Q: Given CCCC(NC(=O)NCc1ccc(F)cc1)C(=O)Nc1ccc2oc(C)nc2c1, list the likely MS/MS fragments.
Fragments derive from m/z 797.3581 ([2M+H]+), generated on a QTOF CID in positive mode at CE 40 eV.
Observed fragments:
72.0811	24
149.0713	41
248.1395	96
251.1193	100
Collision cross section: 274.8
